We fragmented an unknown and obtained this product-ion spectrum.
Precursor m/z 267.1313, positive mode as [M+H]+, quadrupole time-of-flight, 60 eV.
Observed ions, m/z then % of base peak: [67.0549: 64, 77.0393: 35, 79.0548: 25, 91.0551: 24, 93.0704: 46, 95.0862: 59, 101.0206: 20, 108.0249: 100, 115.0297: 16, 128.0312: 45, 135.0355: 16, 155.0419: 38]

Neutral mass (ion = [M+H]+): 267.1313 - 1.0073 = 266.1240 Da.
Note: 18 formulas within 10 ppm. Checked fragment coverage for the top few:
C9H14N8O2 +0.2 ppm, 76%
C14H16F2N2O +3.6 ppm, 100%
C14H19FN2S -4.8 ppm, 79%
C17H15FN2 +7.9 ppm, 79%
C7H13F3N8 +9.4 ppm, 65%
The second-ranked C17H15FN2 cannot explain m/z 128.0312, whereas C14H16F2N2O assigns it as C6H4F2N+.
Best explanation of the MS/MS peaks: C14H16F2N2O (+3.6 ppm, RDBE 7).
Candidate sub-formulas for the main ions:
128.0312 C6H4F2N+, loss of C8H13NO
108.0249 C6H3FN+, loss of C8H14FNO
95.0862 C7H11+, loss of C7H6F2N2O
93.0704 C7H9+, loss of C7H8F2N2O
67.0549 C5H7+, loss of C9H10F2N2O
Assign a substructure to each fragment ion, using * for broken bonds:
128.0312 *Nc1c(F)cc(*)cc1F
95.0862 *CC1(C)CCCC1*
93.0704 *CC1(C)CCCC1*
Conclusion: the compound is CC1(CO)CCCC1Nc1c(F)cc(C#N)cc1F, formula C14H16F2N2O.
